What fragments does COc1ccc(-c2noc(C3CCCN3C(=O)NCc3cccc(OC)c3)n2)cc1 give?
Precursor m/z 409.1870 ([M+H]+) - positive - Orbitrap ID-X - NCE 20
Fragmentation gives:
{70.065, 100}, {121.065, 3}, {233.128, 12}, {246.124, 37}, {261.123, 2}, {366.181, 2}
